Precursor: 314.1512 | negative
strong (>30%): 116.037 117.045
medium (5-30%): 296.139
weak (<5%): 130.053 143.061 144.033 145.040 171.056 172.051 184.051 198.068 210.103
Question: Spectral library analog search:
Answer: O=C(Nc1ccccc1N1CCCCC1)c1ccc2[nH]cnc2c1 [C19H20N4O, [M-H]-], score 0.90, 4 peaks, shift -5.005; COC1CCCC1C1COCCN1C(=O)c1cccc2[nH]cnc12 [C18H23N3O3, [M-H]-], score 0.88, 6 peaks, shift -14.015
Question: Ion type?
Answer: [M-H]-
Question: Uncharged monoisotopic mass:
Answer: 315.1583
Question: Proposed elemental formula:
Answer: C17H21N3O3
Question: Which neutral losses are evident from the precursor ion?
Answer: H2O (water) to 296.139
Question: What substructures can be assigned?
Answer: amide; alcohol; pyridine; piperidine
Question: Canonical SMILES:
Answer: O=C(c1cc2cccnc2[nH]1)N1CC(O)CC2(CCOCC2)C1
Question: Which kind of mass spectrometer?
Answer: Bruker timsTOF Pro 2
Question: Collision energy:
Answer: 60 eV
Question: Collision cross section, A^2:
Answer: 176.3
